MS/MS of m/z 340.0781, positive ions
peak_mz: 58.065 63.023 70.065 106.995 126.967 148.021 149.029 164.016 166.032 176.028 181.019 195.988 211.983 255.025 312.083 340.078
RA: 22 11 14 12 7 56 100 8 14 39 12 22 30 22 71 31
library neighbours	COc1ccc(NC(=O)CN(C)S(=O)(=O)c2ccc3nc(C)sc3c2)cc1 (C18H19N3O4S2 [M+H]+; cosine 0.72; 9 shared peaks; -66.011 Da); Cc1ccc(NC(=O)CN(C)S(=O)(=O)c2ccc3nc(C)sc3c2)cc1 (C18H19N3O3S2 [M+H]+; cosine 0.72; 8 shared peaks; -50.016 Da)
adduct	[M+H]+
formula	C14H17N3O3S2
neutral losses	CO (carbon monoxide) to 312.083
smiles	CCC1C(=O)NCCN1S(=O)(=O)c1ccc2nc(C)sc2c1
instrument	Orbitrap ID-X, MSn scans merged into one pseudo-MS2
collision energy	merged NCE 20/30/40/60
